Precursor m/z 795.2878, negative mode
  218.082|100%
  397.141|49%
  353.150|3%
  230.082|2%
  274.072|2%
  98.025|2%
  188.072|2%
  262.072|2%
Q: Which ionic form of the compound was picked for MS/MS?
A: [2M-H]-
Q: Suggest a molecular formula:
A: C21H22N2O6
Q: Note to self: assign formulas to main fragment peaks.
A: 397.141 C21H21N2O6-, 218.082 C12H12NO3-
Q: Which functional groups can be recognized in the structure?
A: carboxylic acid; amide; lactam; methoxy; benzene ring
Q: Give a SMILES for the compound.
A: COc1ccc(N2CC(C(=O)NCc3ccc(OC)c(C(=O)O)c3)CC2=O)cc1
Q: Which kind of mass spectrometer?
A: Bruker timsTOF Pro 2
Q: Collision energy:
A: 40 eV
Q: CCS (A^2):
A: 262.3
